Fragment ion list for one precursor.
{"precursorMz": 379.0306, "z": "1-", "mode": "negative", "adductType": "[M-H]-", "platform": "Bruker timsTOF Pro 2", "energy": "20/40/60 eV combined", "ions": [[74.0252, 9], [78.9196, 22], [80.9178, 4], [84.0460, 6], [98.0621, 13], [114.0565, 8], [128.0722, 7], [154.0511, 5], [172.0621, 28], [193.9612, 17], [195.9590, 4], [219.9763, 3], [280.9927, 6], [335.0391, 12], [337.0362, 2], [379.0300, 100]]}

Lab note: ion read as [M-H]-, so M = 379.0306 + 1.0073 = 380.0379 Da.
The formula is C16H17BrN2O4 (+1.9 ppm, RDBE 9).
Major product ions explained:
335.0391 C15H16BrN2O2-, loss of carbon dioxide (CO2)
193.9612 C8H5BrN-, loss of C8H11NO4
172.0621 C7H10NO4-, loss of C9H6BrN
114.0565 C5H8NO2-, loss of C11H8BrNO2
98.0621 C5H8NO-, loss of C11H8BrNO3
78.9196 Br-, loss of C16H16N2O4; bromide
74.0252 C2H4NO2-, loss of C14H12BrNO2; glycinate
Substructure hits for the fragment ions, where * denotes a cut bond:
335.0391 *C(Cc1c[nH]c2ccc(Br)cc12)NC(=O)C1CCOC1
193.9612 *c1c[nH]c2ccc(Br)cc12
172.0621 *C(NC(=O)C1CCOC1)C(=O)O
114.0565 *NC(=O)C1CCOC1
The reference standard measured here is 3-(5-bromo-1H-indol-3-yl)-2-[(oxolan-3-yl)formamido]propanoic acid, C16H17BrN2O4, O=C(NC(Cc1c[nH]c2ccc(Br)cc12)C(=O)O)C1CCOC1.
